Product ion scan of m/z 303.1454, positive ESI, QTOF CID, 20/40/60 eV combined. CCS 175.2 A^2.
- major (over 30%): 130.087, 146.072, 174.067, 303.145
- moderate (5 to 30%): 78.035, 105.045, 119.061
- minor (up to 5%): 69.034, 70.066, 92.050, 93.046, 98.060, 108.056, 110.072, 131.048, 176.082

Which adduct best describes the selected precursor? [M+H]+. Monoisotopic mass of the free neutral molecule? 302.1379. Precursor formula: C15H19N4O3+. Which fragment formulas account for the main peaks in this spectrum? 174.067 C9H8N3O+, 146.072 C8H8N3+, 130.087 C6H12NO2+. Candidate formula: C15H18N4O3. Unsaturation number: 9. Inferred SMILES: COC(=O)C1(C)CN(C(=O)c2cnc3cc(C)nn3c2C)C1.
